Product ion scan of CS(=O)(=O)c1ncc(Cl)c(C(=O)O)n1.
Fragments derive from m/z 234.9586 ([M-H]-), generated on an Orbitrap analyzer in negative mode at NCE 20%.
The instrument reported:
78.9855=499 190.9684=1000 234.9580=24
